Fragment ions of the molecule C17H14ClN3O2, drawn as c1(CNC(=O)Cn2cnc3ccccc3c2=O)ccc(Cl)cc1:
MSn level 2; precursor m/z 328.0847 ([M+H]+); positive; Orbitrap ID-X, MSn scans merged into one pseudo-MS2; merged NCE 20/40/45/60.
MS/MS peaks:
data = [(65.038,25),(89.039,11),(92.049,26),(120.044,10),(125.015,48),(130.029,13),(147.055,100),(328.085,96)]
